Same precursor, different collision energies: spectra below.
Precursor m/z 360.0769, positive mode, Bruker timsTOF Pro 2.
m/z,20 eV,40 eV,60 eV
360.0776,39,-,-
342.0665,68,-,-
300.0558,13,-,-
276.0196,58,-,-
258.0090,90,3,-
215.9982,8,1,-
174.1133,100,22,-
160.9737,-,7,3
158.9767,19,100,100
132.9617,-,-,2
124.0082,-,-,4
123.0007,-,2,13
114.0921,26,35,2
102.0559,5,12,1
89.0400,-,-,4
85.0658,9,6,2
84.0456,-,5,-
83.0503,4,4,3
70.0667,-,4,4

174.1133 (C8H16NO3+) dominates at low energy and 158.9767 (C7H5Cl2+) at high energy.
Question: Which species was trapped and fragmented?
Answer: [M+H]+
Question: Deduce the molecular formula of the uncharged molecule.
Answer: C16H19Cl2NO4
Question: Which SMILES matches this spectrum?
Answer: O=C(O)CCN(C(=O)Cc1ccc(Cl)c(Cl)c1)C1CCOCC1
